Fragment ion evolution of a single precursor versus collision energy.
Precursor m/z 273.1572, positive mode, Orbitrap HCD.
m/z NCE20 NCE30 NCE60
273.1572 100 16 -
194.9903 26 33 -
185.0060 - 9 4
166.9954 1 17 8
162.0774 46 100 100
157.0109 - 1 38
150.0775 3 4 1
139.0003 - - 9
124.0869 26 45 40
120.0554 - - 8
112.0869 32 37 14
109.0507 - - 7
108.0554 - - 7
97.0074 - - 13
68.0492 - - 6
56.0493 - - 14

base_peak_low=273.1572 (C12H17N8+); base_peak_high=162.0774 (C7H8N5+)
Which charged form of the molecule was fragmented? [M+H]+
Main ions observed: 162.0774 C7H8N5+; 124.0869 C6H10N3+; 112.0869 C5H10N3+
Formula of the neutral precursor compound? C12H16N8
Annotated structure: Cc1cc(NCCc2nnc(C)n2C)n2ncnc2n1
